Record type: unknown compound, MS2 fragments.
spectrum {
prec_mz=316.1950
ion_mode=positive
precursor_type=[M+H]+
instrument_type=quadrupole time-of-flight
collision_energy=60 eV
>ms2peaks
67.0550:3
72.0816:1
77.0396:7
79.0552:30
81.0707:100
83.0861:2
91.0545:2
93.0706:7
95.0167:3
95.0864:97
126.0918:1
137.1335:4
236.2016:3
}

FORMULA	C16H29NO3S
SMILES	CC(CS(C)(=O)=O)N(C)C(=O)C1CCCC2CCCCC21
